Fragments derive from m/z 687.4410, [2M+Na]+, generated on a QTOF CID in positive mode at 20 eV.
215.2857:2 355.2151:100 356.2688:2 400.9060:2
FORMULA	C20H29FN2O
PRECURSOR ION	C40H58F2N4NaO2+
FRAGMENTS	355.2151 C20H29FN2NaO+
